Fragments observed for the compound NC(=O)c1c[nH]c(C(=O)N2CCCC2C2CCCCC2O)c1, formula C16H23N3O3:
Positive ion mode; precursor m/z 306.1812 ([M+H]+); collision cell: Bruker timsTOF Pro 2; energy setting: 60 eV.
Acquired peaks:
152.1441 100
137.0349 42
93.0703 24
94.0292 19
70.0654 15
81.0701 15
79.0544 14
77.0389 14
120.0082 13
91.0547 10
107.0857 8
84.0814 7
